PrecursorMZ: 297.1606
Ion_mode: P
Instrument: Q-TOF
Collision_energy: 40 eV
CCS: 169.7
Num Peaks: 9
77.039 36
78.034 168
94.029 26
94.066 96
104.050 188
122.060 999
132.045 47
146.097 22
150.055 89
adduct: [M+H]+
formula: C18H20N2O2
smiles: CCOc1cccnc1C(=O)N1CCc2cc(C)c(C)cc21
